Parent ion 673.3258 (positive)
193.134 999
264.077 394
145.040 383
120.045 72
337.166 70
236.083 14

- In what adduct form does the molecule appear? [2M+H]+
- Neutral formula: C19H20N4O2
- Which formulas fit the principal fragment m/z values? 337.166 C19H21N4O2+; 264.077 C15H10N3O2+; 193.134 C11H17N2O+; 145.040 C8H5N2O+; 120.045 C7H6NO+
- Structure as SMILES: CCN(CC)C(=O)c1cccc(NC(=O)c2n[nH]c3ccccc23)c1
- Instrument: Bruker timsTOF Pro 2
- CE: 60 eV
- CCS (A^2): 253.5
